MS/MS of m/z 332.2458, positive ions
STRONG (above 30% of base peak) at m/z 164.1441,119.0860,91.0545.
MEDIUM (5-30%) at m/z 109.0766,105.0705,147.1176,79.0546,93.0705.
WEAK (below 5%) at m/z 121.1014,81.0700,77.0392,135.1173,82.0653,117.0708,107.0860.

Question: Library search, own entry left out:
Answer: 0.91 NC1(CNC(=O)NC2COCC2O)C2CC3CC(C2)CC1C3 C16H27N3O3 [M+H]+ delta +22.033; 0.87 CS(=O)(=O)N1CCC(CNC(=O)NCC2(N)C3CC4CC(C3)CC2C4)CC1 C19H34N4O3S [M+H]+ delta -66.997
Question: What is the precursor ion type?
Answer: [M+H]+
Question: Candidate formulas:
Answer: C16H34N3O2P (-1.0 ppm), C18H29N5O (+4.0 ppm), C18H37NS2 (+5.4 ppm); 8 CHNOPSFCl formulas within 10 ppm
Question: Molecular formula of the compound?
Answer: C18H29N5O
Question: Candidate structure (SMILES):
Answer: Cn1cc(CCNC(=O)NCC2(N)C3CC4CC(C3)CC2C4)cn1
Question: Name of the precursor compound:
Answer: 1-[(2-aminoadamantan-2-yl)methyl]-3-[2-(1-methyl-1H-pyrazol-4-yl)ethyl]urea
Question: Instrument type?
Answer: Bruker timsTOF Pro 2
Question: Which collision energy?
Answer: 60 eV
Question: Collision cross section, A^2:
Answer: 175.2
